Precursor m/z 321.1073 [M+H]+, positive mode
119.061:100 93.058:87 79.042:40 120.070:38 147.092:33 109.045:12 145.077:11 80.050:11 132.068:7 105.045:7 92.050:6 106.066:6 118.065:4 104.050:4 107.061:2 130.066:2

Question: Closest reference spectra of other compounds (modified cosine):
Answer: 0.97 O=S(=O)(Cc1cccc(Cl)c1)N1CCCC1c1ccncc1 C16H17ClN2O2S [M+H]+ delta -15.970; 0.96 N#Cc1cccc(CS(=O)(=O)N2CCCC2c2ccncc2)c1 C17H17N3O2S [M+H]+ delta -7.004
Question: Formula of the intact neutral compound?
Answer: C16H17FN2O2S
Question: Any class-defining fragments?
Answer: 109.045 = fluorobenzyl
Question: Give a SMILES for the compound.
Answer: O=S(=O)(Cc1ccc(F)cc1)N1CCCC1c1ccncc1
Question: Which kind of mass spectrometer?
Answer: Bruker timsTOF Pro 2
Question: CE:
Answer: 60 eV
Question: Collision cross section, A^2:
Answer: 170.2
